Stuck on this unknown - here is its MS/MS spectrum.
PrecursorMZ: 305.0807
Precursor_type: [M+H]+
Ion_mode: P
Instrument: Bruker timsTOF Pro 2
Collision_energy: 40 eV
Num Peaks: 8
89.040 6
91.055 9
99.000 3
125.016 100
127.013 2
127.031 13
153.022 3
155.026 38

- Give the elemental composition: C14H13ClN4O2
- What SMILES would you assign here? COc1cccc(Cl)c1Cn1cnc2c(cnn2C)c1=O
